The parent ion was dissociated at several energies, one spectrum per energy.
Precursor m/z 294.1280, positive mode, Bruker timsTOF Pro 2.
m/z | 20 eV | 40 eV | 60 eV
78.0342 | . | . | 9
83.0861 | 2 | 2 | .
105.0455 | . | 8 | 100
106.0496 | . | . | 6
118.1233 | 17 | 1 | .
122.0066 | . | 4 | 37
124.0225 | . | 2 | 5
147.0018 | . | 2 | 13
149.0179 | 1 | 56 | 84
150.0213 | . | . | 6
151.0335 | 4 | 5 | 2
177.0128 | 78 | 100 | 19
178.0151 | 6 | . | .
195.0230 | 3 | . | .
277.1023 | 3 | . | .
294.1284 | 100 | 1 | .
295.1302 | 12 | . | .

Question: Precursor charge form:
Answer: [M+H]+
Question: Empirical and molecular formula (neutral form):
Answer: C14H19N3O2S
Question: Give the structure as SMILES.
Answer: CC(C)C(CCO)NC(=O)c1sc2ncccc2c1N
